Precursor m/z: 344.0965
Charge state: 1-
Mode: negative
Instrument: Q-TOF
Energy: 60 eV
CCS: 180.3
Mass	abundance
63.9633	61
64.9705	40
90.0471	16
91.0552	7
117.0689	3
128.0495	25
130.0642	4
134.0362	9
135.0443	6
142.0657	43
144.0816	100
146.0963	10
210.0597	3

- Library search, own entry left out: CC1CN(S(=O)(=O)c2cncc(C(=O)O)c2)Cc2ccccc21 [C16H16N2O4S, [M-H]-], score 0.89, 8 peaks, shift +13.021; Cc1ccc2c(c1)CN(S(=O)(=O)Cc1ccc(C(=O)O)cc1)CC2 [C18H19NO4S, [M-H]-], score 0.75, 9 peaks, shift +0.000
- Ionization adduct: [M-H]-
- Elemental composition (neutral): C18H19NO4S
- Fragment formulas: 146.0963 C10H12N-, 144.0816 C10H10N-, 134.0362 C8H6O2-, 128.0495 C9H6N-, 91.0552 C7H7-, 90.0471 C7H6-, 64.9705 HO2S-, 63.9633 O2S-
- double_bond_equivalents: 10
- Which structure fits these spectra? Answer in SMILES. c1cccc2c1CN(S(=O)(=O)Cc1cccc(C(=O)O)c1)CC2C
- Identify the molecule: 3-{[(4-methyl-1,2,3,4-tetrahydroisoquinolin-2-yl)sulfonyl]methyl}benzoic acid
